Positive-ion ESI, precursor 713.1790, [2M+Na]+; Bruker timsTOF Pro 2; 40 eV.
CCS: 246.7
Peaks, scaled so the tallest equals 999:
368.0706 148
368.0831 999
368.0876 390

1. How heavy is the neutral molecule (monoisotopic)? 345.0947
2. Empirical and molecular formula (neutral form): C17H16FN3O2S
3. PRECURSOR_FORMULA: C34H32F2N6NaO4S2+
4. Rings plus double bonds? 11
